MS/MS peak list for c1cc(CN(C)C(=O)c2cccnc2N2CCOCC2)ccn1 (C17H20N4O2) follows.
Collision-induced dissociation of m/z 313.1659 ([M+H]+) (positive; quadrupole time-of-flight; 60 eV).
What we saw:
dominant (over 30%): [92.0494 [C6H6N+] 107.0607 [C6H7N2+] 161.0712 [C9H9N2O+]]
intermediate (5 to 30%): [78.0337 [C5H4N+] 80.0495 [C5H6N+] 91.0540 106.0295 [C6H4NO+] 106.0652 [C7H8N+] 116.0494 [C8H6N+] 117.0576 [C8H7N+] 118.0533 [C7H6N2+] 118.0639 [C8H8N+] 119.0606 [C7H7N2+] 121.0760 [C7H9N2+] 122.0835 [C7H10N2+] 132.0684 [C8H8N2+] 133.0402 [C7H5N2O+] 133.0762 [C8H9N2+] 134.0476 [C7H6N2O+] 145.0767 [C9H9N2+]]
CCS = 174.5
